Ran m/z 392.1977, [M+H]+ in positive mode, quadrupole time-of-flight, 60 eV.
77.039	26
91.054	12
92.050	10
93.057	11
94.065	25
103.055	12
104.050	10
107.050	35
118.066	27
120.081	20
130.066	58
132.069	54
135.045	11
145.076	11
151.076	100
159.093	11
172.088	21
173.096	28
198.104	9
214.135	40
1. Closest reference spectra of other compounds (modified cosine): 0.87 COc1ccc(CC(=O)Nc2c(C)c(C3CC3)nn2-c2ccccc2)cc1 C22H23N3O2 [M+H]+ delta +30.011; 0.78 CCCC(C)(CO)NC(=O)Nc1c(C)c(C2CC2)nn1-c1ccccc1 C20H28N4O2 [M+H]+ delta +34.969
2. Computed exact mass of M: 391.1896
3. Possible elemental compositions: C20H26FN3O4 (-0.8 ppm), C23H25N3O3 (+2.1 ppm), C15H26F5N3O3 (+2.5 ppm), C12H31ClFN7O2S (-7.2 ppm); 78 CHNOPSFCl formulas within 10 ppm
4. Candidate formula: C23H25N3O3
5. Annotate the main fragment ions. 214.135 C13H16N3+; 151.076 C9H11O2+; 118.066 C8H8N+; 107.050 C7H7O+; 77.039 C6H5+
6. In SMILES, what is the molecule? COc1ccc(CC(=O)Nc2c(C)c(C3CC3)nn2-c2ccccc2)cc1OC
